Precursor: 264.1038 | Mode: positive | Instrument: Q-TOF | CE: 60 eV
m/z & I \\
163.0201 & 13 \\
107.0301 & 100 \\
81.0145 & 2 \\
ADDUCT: [M+H]+
NEUTRAL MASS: 263.0958
CANDIDATE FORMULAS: C9H18ClN5S (-2.4 ppm), C14H14FNO3 (+2.9 ppm), C9H15ClFN5O (+6.1 ppm), C17H13NO2 (+7.2 ppm), C9H14F5NO2 (+7.8 ppm); 20 CHNOPSFCl formulas within 10 ppm
FORMULA: C14H14FNO3
FRAGMENTS: 163.0201 C9H4FO2+; 107.0301 C7H4F+
SMILES: CC1(O)CCN(C(=O)c2cc3cc(F)ccc3o2)C1
